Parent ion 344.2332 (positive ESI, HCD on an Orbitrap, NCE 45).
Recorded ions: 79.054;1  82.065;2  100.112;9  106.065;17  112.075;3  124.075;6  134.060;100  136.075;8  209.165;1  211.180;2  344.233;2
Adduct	[M+H]+
Formula	C20H29N3O2
Smiles	c1(C(=O)N2CCC(C(=O)N3CCC(C)CC3)CC2)ccc(C)nc1C
